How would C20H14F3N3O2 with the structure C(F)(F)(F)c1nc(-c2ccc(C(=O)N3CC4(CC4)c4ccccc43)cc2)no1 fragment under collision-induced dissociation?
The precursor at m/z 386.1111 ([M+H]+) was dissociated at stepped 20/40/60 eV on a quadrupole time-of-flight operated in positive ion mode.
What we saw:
90.0344 5
116.0374 8
135.0360 2
144.0327 13
144.0814 4
163.0308 3
165.0265 2
193.0213 3
213.0279 3
241.0231 100
356.1011 2
386.1115 65
CCS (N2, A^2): 190.8
